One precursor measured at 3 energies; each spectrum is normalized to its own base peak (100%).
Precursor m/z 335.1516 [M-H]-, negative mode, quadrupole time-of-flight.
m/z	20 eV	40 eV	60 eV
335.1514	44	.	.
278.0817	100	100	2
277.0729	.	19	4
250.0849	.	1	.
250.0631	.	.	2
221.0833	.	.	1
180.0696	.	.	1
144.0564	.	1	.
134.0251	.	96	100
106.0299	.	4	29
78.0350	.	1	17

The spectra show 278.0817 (C15H10N4O2-) as the strongest signal at low energy, with 134.0251 (C7H4NO2-) taking its place at high energy.
1. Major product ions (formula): 278.0817 C15H10N4O2-, 277.0729 C15H9N4O2-, 134.0251 C7H4NO2-, 106.0299 C6H4NO-, 78.0350 C5H4N-
2. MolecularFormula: C19H20N4O2
3. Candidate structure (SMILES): CCC(C)Oc1ccc(NC(=O)c2ccc(-n3cnnc3)cc2)cc1
